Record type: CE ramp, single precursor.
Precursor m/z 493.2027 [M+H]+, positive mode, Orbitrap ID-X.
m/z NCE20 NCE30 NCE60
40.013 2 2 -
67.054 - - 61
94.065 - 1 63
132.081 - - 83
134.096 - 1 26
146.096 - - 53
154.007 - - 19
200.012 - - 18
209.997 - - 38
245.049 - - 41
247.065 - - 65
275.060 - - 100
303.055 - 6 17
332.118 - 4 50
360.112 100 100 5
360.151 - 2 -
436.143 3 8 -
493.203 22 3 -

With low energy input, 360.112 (C16H18N5O3S+) is the prominent product ion; with high energy input, 275.060 (C12H11N4O2S+) is.
Propose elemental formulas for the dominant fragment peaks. 360.112 C16H18N5O3S+; 332.118 C15H18N5O2S+; 303.055 C13H11N4O3S+; 275.060 C12H11N4O2S+; 247.065 C11H11N4OS+; 245.049 C11H9N4OS+; 154.007 C5H4N3OS+; 146.096 C10H12N+. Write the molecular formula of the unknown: C25H28N6O3S. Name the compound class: Organoheterocyclic compounds / Tetrahydroisoquinolines. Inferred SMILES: O=C(NC1CC1)C1CCCN(c2nc3ncn(CC(=O)N4CCc5ccccc5C4)c(=O)c3s2)C1.
